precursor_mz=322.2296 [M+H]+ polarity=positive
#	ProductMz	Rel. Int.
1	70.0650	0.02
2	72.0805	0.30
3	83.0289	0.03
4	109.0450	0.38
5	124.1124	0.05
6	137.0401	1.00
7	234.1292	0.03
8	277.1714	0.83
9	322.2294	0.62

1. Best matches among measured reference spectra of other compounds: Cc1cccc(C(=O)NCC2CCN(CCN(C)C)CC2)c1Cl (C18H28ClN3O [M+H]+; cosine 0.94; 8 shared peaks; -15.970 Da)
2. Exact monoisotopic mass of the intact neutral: 321.2216
3. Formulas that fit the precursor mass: C18H28FN3O (+2.1 ppm), C10H27N9O3 (-4.2 ppm), C11H25F2N9 (+6.9 ppm); 11 CHNOPSFCl formulas within 10 ppm
4. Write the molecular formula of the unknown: C18H28FN3O
5. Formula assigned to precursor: C18H29FN3O+
6. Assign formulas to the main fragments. 277.1714 C16H22FN2O+, 137.0401 C8H6FO+, 109.0450 C7H6F+
7. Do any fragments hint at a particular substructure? 109.0450 = fluorobenzyl
8. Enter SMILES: Cc1cc(F)ccc1C(=O)NCC1CCN(CCN(C)C)CC1
9. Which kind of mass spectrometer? Bruker timsTOF Pro 2
10. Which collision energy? stepped 20/40/60 eV
11. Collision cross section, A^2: 177.4
